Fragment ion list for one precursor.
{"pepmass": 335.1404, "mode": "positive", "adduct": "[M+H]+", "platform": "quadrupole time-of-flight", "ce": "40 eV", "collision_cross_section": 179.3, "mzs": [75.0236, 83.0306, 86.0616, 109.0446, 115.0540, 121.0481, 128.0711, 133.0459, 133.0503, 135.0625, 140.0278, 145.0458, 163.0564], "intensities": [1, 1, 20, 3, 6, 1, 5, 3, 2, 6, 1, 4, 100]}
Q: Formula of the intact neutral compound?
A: C17H19FN2O4
Q: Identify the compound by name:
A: (2R,4R)-1-acetyl-N-[(5-fluoro-3-methyl-1-benzofuran-2-yl)methyl]-4-hydroxypyrrolidine-2-carboxamide
Q: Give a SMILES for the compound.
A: CC(=O)N1CC(O)CC1C(=O)NCc1oc2ccc(F)cc2c1C
